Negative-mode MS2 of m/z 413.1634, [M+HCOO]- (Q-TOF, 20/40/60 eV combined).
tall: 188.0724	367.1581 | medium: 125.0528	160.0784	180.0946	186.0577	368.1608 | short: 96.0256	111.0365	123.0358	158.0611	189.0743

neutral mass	368.1649
precursor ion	C21H22FN4O4-
fragments	367.1581 C20H20FN4O2-; 180.0946 C9H11FN3-; 125.0528 C6H6FN2-
neutral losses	CH2O2 (formic acid from the adduct) to 367.1581
formula	C20H21FN4O2
rdbe	12
groups	amide, lactam, aniline nitrogen, benzene ring, pyridine, piperazine, aryl fluoride
smiles	CN1CC(C(=O)N2CCN(c3cncc(F)c3)CC2)c2ccccc2C1=O
